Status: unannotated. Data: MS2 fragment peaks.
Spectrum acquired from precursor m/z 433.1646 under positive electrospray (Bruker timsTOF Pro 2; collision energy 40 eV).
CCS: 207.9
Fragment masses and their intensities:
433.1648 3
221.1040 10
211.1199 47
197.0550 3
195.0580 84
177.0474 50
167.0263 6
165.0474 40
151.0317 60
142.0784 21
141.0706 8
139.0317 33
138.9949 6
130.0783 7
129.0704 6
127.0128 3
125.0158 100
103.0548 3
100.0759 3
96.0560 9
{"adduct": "[M+H]+", "neutral_mass": "432.1564", "diagnostic_ions": "125.0158 = chlorobenzyl", "formula": "C21H25ClN4O4", "groups": "amide; benzene ring; morpholine; pyrazole; aryl chloride", "smiles": "O=C(Cn1ccc(NC(=O)C2(c3ccccc3Cl)CCOCC2)n1)N1CCOCC1", "name": "4-(2-chlorophenyl)-N-{1-[2-(morpholin-4-yl)-2-oxoethyl]-1H-pyrazol-3-yl}oxane-4-carboxamide"}
